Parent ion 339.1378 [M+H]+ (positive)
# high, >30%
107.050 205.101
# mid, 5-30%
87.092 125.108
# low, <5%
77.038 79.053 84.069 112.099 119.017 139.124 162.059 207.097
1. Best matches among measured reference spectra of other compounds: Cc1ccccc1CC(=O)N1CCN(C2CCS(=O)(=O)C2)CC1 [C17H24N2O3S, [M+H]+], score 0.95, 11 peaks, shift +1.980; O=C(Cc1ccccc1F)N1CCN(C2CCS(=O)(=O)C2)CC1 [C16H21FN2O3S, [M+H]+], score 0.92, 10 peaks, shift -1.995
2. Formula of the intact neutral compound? C16H22N2O4S
3. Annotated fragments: 162.059 C6H12NO2S+; 125.108 C7H13N2+; 107.050 C7H7O+; 87.092 C4H11N2+; 77.038 C6H5+
4. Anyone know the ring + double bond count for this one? 7
5. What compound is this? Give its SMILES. O=C(Cc1ccc(O)cc1)N1CCN(C2CCS(=O)(=O)C2)CC1
6. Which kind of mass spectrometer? Bruker timsTOF Pro 2
7. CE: 40 eV
8. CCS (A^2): 178.0
